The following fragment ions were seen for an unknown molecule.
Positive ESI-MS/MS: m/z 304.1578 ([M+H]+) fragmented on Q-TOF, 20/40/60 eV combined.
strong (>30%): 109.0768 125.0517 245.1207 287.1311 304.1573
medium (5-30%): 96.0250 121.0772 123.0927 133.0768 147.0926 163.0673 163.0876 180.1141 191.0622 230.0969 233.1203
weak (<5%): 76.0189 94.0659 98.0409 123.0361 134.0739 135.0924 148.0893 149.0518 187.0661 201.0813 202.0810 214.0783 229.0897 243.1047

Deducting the [M+H]+ adduct from the precursor gives 304.1578 - 1.0073 = 303.1505 Da.
20 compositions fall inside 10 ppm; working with C15H18FN5O (+3.2 ppm; RDBE 9).
Peak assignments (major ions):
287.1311 C15H16FN4O+, loss of ammonia (H3N)
245.1207 C13H14FN4+, loss of C2H5NO
180.1141 C9H14N3O+, loss of C6H5FN2
125.0517 C6H6FN2+, loss of C9H13N3O
96.0250 C5H3FN+, loss of C10H16N4O
Possible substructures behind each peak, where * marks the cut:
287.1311 *C(=O)C1CN(c2ccc(F)cn2)CC1c1cnn(C)c1C
96.0250 *c1ccc(F)cn1
Result: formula C15H18FN5O, SMILES Cc1c(C2CN(c3ccc(F)cn3)CC2C(N)=O)cnn1C
